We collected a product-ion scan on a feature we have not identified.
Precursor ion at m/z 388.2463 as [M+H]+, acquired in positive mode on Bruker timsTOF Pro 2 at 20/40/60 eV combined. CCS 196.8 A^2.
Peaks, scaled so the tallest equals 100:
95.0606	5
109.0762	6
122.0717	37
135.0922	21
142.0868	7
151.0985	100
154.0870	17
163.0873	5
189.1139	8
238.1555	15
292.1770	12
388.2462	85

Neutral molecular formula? C19H29N7O2. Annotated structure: COCCN1C(=O)CC(CNc2ccnc(N(C)C)n2)C1c1cnn(C)c1C.
